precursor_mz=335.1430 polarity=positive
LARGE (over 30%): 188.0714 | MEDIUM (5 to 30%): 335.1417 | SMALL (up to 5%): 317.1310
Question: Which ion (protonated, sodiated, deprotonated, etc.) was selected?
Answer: [M+H]+
Question: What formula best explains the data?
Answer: C17H22N2O3S
Question: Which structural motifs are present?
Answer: amide, lactam, benzene ring
Question: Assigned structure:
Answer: c1cc2c(cc1C(=O)N1CCS(=O)CC(C)C1)CCC(=O)N2C
Question: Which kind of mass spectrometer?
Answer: Bruker timsTOF Pro 2
Question: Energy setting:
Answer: 20 eV
Question: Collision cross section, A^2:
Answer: 179.0
